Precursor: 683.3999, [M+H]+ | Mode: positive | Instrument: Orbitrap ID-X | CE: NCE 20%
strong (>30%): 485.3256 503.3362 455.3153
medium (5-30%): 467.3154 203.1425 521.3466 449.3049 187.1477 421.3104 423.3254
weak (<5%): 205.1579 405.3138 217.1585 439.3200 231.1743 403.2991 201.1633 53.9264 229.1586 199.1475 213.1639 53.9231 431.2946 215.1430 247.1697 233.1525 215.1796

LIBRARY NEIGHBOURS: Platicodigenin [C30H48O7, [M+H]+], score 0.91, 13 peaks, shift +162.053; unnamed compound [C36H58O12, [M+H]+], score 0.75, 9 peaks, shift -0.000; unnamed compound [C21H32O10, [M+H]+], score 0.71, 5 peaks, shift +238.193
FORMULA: C36H58O12
FRAGMENTS: 521.3466 C30H49O7+; 503.3362 C30H47O6+; 485.3256 C30H45O5+; 467.3154 C30H43O4+; 455.3153 C29H43O4+; 449.3049 C30H41O3+; 203.1425 C14H19O+; 187.1477 C14H19+
CLASS: Steroids and steroid derivatives
SMILES: CC1(C)CCC2(C(=O)O)C(O)CC3(C)C(=CCC4C5(C)CC(O)C(OC6OC(CO)C(O)C(O)C6O)C(CO)(CO)C5CCC43C)C2C1
